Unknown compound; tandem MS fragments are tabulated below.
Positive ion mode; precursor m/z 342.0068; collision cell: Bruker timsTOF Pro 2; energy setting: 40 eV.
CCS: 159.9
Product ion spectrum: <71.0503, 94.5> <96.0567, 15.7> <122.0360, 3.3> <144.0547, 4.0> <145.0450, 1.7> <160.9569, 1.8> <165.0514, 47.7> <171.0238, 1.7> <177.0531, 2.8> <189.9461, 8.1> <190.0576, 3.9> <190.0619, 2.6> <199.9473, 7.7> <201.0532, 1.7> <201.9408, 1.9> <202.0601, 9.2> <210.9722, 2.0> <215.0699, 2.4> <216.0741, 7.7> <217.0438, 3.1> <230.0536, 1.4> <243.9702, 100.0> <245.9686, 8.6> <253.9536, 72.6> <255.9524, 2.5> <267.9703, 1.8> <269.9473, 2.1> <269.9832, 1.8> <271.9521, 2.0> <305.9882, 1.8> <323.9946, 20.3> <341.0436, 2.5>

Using [M+H]+, the arithmetic 342.0068 - 1.0073 gives 340.9995 Da for M.
Allowing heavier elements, C10H11BrF3N3O2 fits at +2.5 ppm (RDBE 5).
The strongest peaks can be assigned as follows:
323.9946 C10H10BrF3N3O+, loss of water (H2O)
253.9536 C6H4BrF3N3+, loss of C4H8O2
243.9702 C5H6BrF3N3+, loss of C5H6O2
216.0741 C9H9F3N3+, loss of CH3BrO2
190.0576 C7H7F3N3+, loss of C3H5BrO2
144.0547 C8H6N3+, loss of C2H6BrF3O2
71.0503 C4H7O+, loss of C6H5BrF3N3O
Fragments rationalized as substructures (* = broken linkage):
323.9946 *CCCC(*)C(=O)Nc1nn(CC(F)(F)F)cc1Br
243.9702 *Nc1nn(CC(F)(F)F)cc1Br
71.0503 *C1CCCO1
The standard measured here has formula C10H11BrF3N3O2 and structure O=C(Nc1nn(CC(F)(F)F)cc1Br)C1CCCO1.
